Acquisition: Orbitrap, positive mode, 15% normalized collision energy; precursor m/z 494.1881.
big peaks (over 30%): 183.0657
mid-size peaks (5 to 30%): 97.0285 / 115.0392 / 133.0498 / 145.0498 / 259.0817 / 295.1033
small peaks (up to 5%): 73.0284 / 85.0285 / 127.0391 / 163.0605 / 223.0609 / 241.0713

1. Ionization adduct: [M+NH4]+
2. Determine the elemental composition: C20H28O13
3. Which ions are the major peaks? 295.1033 C11H19O9+, 183.0657 C9H11O4+, 115.0392 C5H7O3+
4. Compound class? Carbohydrates and carbohydrate conjugates
5. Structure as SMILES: COC(=O)c1ccc(OC)cc1OC1OC(COC2OCC(O)C(O)C2O)C(O)C(O)C1O
6. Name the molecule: Primeverin
